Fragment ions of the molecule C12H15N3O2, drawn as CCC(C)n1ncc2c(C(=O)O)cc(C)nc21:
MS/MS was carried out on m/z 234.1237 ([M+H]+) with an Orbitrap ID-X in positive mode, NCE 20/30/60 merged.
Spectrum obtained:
(178.061, 100) <C8H8N3O2+>; (234.123, 38) <C12H16N3O2+>; (94.065, 12); (122.060, 10); (67.054, 9); (53.038, 5); (91.029, 5); (150.066, 3) <C7H8N3O+>; (79.054, 2); (132.055, 2) <C7H6N3+>; (106.065, 2)
